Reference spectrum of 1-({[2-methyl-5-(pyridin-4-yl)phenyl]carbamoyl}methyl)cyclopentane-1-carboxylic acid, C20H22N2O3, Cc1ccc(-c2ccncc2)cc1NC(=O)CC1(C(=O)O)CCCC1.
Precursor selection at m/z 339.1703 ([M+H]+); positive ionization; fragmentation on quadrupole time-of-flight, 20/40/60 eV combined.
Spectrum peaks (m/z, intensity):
major (30-100%) | 211.087 [C13H11N2O+]; 339.171 [C20H23N2O3+]
moderate (5-30%) | 156.081 [C11H10N+]; 183.094 [C12H11N2+]; 184.100 [C12H12N2+]; 185.108 [C12H13N2+]; 186.106; 225.103 [C14H13N2O+]; 321.160 [C20H21N2O2+]
minor (0-5%) | 157.089; 168.081 [C12H10N+]; 169.087; 293.166 [C19H21N2O+]
Collision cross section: 189.9
